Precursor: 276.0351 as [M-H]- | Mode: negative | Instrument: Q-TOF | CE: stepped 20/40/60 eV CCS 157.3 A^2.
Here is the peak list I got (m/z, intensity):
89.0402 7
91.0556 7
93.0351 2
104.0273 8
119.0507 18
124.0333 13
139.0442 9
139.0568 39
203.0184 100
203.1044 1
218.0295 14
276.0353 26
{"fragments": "203.0184 C8H8FO3S-, 139.0568 C8H8FO-, 119.0507 C8H7O-", "formula": "C10H12FNO5S", "rdbe": "5", "smiles": "COc1ccc(S(=O)(=O)NCC(=O)O)c(C)c1F"}
